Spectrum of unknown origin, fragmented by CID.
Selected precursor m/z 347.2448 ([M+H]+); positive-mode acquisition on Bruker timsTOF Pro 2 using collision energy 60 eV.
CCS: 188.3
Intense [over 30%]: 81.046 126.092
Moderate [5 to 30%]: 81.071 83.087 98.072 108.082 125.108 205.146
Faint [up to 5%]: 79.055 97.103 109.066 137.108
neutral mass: 346.2369
precursor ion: C19H31N4O2+
fragments: 126.092 C7H12NO+, 125.108 C7H13N2+, 81.046 C4H5N2+
formula: C19H30N4O2
rdbe: 7
groups: amide, imidazole
smiles: O=C(CC1CCCCC1)NC1CCC(C(=O)NCc2ncc[nH]2)CC1
